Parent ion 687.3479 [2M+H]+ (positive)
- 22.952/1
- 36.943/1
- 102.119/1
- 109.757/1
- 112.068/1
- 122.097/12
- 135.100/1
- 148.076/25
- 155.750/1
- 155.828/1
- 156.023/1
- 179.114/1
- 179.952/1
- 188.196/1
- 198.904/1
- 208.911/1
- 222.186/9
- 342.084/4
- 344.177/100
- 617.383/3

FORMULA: C19H22FN3O2
FRAGMENTS: 344.177 C19H23FN3O2+, 148.076 C9H10NO+
RDBE: 10
GROUPS: amide; aniline nitrogen; benzene ring; morpholine; aryl fluoride
SMILES: CN(C)c1ccc(C(=O)Nc2cc(F)cc(N3CCOCC3)c2)cc1
INSTRUMENT: Bruker timsTOF Pro 2
COLLISION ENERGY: stepped 20/40/60 eV
CCS: 256.0
